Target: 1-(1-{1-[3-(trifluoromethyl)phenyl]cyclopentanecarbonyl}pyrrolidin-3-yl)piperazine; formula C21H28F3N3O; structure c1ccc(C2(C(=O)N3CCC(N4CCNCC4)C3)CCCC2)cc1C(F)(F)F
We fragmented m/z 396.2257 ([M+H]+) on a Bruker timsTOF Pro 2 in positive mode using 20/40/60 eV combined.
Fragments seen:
396.227 100
159.042 82
213.089 57
310.142 8
368.195 5
173.077 3
185.058 2
